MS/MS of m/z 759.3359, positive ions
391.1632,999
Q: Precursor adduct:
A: [2M+Na]+
Q: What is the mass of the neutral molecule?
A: 368.1736
Q: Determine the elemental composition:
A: C21H24N2O4
Q: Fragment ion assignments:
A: 391.1632 C21H24N2NaO4+
Q: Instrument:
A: Bruker timsTOF Pro 2
Q: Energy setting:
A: 40 eV
Q: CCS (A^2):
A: 266.8
